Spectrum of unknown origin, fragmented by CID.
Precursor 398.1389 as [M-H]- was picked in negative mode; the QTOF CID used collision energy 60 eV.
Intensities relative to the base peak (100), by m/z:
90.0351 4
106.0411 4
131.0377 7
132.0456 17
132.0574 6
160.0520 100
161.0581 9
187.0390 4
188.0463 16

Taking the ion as [M-H]-, the neutral mass is 398.1389 + 1.0073 = 399.1462 Da.
Formula: C20H22ClN5O2, -0.1 ppm, RDBE 12 (one of 120 candidates at 10 ppm).
So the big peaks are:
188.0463 C9H6N3O2-, loss of C11H15ClN2
160.0520 C8H6N3O-, loss of C12H15ClN2O
132.0574 C7H6N3-, loss of C13H15ClN2O2
106.0411 C5H4N3-, loss of C15H17ClN2O2
90.0351 C6H4N-, loss of C14H17ClN4O2
Conclusion: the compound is Cc1[nH]c2ccnn2c(=O)c1CC(=O)N1CCCN(c2ccccc2Cl)CC1, formula C20H22ClN5O2.
Alternative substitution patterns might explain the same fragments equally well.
